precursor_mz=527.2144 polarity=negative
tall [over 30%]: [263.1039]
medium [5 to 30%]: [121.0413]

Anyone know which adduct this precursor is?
[2M-H]-
Monoisotopic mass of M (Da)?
264.1110
Best-fit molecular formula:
C13H16N2O4
Give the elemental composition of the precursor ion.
C26H31N4O8-
Inferred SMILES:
O=C(NCC1(C(=O)O)CCOCC1)c1ccncc1
Instrument:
Bruker timsTOF Pro 2
Energy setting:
40 eV
CCS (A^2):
216.3
